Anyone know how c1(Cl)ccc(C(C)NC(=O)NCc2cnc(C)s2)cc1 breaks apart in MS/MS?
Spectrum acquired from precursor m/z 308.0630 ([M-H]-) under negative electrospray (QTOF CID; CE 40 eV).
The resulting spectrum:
86.007:33[C3H4NS-] 93.047:26 98.007:100[C4H4NS-] 111.000:48[C6H4Cl-] 111.986:63 118.064:7 125.017:9[C5H5N2S-] 127.033:60[C7H8Cl-] 164.999:25[C8H4ClNO-] 169.032:6[C6H7N3OS-] 180.024:6[C7H6N3OS-]
